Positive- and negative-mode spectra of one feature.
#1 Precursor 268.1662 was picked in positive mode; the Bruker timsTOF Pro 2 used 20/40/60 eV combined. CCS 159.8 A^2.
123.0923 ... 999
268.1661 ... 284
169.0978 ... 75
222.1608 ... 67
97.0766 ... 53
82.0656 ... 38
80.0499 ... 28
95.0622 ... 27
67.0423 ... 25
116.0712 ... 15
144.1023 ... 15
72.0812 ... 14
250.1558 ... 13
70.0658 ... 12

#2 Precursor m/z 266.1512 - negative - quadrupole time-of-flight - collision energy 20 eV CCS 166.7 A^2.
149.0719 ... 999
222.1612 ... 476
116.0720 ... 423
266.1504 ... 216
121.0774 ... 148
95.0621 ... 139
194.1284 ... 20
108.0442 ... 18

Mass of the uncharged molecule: 267.1589 from 268.1662 as [M+H]+, 267.1585 from 266.1512 as [M-H]-.
Formula:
C13H21N3O3
For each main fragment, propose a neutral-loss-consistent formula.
from the [M-H]- precursor, 222.1612 C12H20N3O-; 149.0719 C8H9N2O-; 121.0774 C7H9N2-; 116.0720 C5H10NO2-; 95.0621 C5H7N2-
Annotated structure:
CCCN(CC(=O)O)C(=O)C(C)n1nc(C)cc1C
